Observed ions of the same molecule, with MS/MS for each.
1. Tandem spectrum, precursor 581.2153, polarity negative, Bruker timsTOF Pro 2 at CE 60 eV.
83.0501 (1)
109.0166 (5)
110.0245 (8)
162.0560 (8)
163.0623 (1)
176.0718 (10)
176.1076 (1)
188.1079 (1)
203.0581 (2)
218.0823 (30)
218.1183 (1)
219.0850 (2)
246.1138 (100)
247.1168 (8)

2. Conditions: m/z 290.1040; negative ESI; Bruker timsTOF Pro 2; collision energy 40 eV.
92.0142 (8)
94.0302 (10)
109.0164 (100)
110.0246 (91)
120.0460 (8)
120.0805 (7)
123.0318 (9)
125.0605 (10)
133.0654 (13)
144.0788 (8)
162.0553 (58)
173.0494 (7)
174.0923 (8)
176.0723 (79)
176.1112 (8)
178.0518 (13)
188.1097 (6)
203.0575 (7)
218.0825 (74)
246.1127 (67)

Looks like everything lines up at 291.1113 from 581.2153 as [2M-H]-, 291.1113 from 290.1040 as [M-H]- neutral.
- Neutral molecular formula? C15H17NO5
- MS2 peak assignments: from the [M-H]- precursor, 246.1127 C14H16NO3-; 218.0825 C12H12NO3-; 176.0723 C10H10NO2-; 162.0553 C9H8NO2-; 110.0246 C5H4NO2-
- 2D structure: O=C(O)c1ccc(C(=O)NC2C3CCOC3C23CCC3)o1
- Assigned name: 5-({4-oxaspiro[bicyclo[3.2.0]heptane-6,1'-cyclobutan]-7-yl}carbamoyl)furan-2-carboxylic acid
